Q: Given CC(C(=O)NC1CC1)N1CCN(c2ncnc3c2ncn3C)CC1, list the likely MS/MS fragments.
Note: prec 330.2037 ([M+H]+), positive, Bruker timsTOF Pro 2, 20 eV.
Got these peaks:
176.0933:36 = C8H10N5+
202.1088:6 = C10H12N5+
219.1356:14 = C10H15N6+
245.1510:100 = C12H17N6+
330.2041:95 = C16H24N7O+
